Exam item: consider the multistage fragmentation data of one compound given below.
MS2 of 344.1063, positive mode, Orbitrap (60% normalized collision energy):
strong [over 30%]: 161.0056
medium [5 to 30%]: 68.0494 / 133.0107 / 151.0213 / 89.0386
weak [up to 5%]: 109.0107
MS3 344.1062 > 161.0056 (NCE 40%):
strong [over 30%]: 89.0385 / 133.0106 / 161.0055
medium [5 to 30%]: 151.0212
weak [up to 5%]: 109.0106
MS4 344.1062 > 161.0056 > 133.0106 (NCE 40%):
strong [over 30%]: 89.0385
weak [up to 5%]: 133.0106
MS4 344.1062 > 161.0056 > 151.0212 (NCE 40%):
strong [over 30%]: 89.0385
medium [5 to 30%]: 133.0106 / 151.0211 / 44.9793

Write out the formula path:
C17H18N3O3S+ -(C8H13N3O2)-> C9H5OS+ -(CO)-> C8H5S+
Q: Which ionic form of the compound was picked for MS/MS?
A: [M+H]+
Q: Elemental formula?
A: C17H17N3O3S
Q: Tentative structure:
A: C1C(O)CC(c2nnc(CC)o2)N1C(=O)c1csc2ccccc12
